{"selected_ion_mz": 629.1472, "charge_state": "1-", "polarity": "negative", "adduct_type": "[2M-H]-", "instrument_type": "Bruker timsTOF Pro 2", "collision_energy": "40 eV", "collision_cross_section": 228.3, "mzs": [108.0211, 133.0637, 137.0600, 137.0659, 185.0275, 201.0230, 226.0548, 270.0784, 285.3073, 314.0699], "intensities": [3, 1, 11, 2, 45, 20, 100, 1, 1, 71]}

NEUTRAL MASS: 315.0777
FORMULA: C13H17NO6S
PRECURSOR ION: C26H33N2O12S2-
FRAGMENTS: 314.0699 C13H16NO6S-; 226.0548 C10H12NO3S-; 185.0275 C8H9O3S-
SMILES: c1(S(=O)(=O)N2CCOCC2C(=O)O)ccc(OCC)cc1
